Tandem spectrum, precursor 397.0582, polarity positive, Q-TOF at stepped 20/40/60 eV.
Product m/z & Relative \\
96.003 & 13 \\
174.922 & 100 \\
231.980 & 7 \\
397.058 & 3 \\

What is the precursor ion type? [M+H]+
What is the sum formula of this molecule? C17H21BrN2O2S
List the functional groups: amide, tertiary amine, benzene ring, thiophene, aryl bromide
Assigned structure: CCOc1ccccc1NC(=O)C(C)N(C)Cc1ccc(Br)s1
